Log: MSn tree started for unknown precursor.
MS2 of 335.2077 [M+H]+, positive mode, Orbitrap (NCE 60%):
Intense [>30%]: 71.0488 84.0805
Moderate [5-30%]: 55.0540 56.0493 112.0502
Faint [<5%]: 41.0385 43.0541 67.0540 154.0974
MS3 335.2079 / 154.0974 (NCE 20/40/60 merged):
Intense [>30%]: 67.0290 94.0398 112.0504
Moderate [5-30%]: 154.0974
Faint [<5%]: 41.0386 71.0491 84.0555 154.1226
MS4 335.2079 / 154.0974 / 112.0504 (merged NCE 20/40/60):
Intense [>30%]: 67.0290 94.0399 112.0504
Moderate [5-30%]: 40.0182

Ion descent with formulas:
C17H27N4O3+, minus C10H15NO2 gives C7H12N3O+, minus C3H6 gives C4H6N3O+
{"formula": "C17H26N4O3", "smiles": "CCCOc1nccnc1NC1CCN(C(=O)C2CCCO2)CC1", "name": "N-[1-(OXOLANE-2-CARBONYL)PIPERIDIN-4-YL]-3-PROPOXYPYRAZIN-2-AMINE"}
